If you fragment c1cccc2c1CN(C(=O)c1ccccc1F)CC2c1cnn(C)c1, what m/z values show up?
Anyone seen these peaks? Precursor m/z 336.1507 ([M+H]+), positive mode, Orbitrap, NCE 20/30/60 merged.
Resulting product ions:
83.060:16[C4H7N2+] 115.054:5[C9H7+] 123.024:100[C7H4FO+] 197.107:18[C13H13N2+] 254.097:29[C16H13FNO+] 336.150:23[C20H19FN3O+]
